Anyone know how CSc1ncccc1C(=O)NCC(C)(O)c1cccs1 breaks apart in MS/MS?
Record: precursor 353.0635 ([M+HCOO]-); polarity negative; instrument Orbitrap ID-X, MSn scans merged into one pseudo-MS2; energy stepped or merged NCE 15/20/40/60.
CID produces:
Large (over 30%) | 82.9960 [C4H3S-] / 133.0407 [C7H5N2O-] / 175.0512 [C9H7N2O2-] / 223.0542 [C10H11N2O2S-] / 307.0570 [C14H15N2O2S2-]
Medium (5 to 30%) | 44.9976 / 46.9959 [CH3S-] / 70.0297 [C3H4NO-] / 98.0247 [C4H4NO2-] / 124.0226 [C6H6NS-] / 150.0017 [C7H4NOS-]
Small (up to 5%) | 41.9984 [CNO-]
